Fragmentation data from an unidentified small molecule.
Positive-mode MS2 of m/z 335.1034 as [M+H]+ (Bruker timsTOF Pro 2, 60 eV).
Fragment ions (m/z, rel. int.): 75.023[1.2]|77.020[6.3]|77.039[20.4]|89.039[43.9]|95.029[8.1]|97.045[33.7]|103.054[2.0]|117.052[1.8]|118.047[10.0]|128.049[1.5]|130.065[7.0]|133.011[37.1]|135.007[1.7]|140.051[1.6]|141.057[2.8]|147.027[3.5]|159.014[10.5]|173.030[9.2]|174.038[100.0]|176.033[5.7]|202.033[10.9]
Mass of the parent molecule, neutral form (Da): 334.0951. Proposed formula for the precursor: C17H17F2N2OS+. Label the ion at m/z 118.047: C5H6F2N+. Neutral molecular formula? C17H16F2N2OS. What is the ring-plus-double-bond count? 10. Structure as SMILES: c1sc(C)nc1-c1ccc(C(=O)N2CCC(=C(F)F)CC2)cc1. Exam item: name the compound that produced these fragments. 4-(difluoromethylidene)-1-[4-(2-methyl-1,3-thiazol-4-yl)benzoyl]piperidine.
